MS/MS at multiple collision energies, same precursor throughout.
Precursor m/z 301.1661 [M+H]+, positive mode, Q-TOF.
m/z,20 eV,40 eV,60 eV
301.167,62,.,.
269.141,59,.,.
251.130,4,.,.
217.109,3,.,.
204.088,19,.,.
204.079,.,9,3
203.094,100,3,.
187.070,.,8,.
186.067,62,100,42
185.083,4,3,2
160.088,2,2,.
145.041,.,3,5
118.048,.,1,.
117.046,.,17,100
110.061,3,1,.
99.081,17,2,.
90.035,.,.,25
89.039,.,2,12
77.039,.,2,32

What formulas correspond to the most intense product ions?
269.141 C15H17N4O+; 203.094 C10H11N4O+; 186.067 C10H8N3O+; 99.081 C6H11O+; 90.035 C6H4N+; 77.039 C6H5+
Identify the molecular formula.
C16H20N4O2
Structure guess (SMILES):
COCC1(NC(=O)c2nc(C)n(-c3ccccc3)n2)CCC1
